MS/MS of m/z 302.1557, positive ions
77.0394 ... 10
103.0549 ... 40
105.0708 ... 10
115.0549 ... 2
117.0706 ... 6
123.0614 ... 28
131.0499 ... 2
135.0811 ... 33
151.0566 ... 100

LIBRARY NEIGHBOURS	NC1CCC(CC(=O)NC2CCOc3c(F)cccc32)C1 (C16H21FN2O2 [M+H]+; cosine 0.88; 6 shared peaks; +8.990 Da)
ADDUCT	[M+H]+
FORMULA	C18H20FNO2
FRAGMENTS	151.0566 C9H8FO+, 123.0614 C8H8F+
SMILES	CC(NC1CCOc2c(F)cccc21)c1cccc(CO)c1
INSTRUMENT	Bruker timsTOF Pro 2
COLLISION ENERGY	stepped 20/40/60 eV
CCS	172.8
